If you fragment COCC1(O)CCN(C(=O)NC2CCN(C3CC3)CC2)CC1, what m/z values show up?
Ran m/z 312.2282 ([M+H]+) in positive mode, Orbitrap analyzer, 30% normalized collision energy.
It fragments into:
312.2289 7 C16H30N3O3+
167.1179 100 C9H15N2O+
151.0613 5
146.1174 27 C7H16NO2+
128.1068 7 C7H14NO+
124.1119 9 C8H14N+
96.0805 15 C6H10N+
